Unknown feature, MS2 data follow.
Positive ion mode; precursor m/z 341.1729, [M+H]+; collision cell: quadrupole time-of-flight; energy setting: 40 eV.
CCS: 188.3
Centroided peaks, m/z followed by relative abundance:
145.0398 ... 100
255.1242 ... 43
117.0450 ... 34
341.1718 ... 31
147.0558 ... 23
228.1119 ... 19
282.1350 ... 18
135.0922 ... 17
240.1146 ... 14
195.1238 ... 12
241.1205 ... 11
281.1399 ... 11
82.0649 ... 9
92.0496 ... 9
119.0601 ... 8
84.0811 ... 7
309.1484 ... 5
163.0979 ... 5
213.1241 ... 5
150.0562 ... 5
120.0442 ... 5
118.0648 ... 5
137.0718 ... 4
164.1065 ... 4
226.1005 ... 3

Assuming [M+H]+, what neutral mass results? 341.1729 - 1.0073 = 340.1656 Da.
Mass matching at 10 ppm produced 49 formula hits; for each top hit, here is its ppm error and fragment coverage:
C14H21FN6O3 -0.9 ppm, 84%
C15H25N4O3P -2.4 ppm, 84%
C17H20N6O2 +2.5 ppm, 100%
C12H21ClN10 +5.0 ppm, 85%
C12H18F2N10 -8.2 ppm, 88%
No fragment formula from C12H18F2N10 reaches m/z 309.1484, yet C17H20N6O2 explains it as C16H17N6O+.
Taking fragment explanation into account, C17H20N6O2 ranks highest (+2.5 ppm; RDBE 11).
Main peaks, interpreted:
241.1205 C12H13N6+, loss of C5H8O2
228.1119 C13H14N3O+, loss of C4H7N3O
195.1238 C9H15N4O+, loss of C8H6N2O
147.0558 C8H7N2O+, loss of C9H14N4O
145.0398 C8H5N2O+, loss of C9H16N4O
135.0922 C8H11N2+, loss of C9H10N4O2
117.0450 C7H5N2+, loss of C10H16N4O2
Candidate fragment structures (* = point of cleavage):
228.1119 *C1CCCCN1C(=O)c1ccc2cncn2c1
195.1238 *N1CCCCC1c1nc(COC)n[nH]1
147.0558 *C(=O)c1ccc2cncn2c1
145.0398 *C(=O)c1ccc2cncn2c1
Confirmed: COCc1n[nH]c(C2CCCCN2C(=O)c2ccc3cncn3c2)n1 (C17H20N6O2).
